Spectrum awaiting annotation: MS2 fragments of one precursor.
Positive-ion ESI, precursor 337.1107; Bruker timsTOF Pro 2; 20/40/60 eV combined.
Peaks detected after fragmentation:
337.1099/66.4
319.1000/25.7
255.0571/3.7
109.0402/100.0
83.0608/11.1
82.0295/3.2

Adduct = [M+H]+
Neutral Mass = 336.1023
Precursor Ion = C18H14FN4O2+
Fragments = 319.1000 C18H12FN4O+, 255.0571 C14H8FN2O2+, 109.0402 C5H5N2O+, 83.0608 C4H7N2+
Neutral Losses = H2O (water) to 319.1000
Formula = C18H13FN4O2
Smiles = c1(C(=O)Nc2ccc(Oc3ccccc3C#N)c(F)c2)cnn(C)c1
